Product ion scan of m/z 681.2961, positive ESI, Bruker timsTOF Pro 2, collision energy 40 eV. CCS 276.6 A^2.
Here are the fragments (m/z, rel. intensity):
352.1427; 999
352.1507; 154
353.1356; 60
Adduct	[2M+Na]+
Formula	C18H20FN3O2
Precursor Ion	C36H40F2N6NaO4+
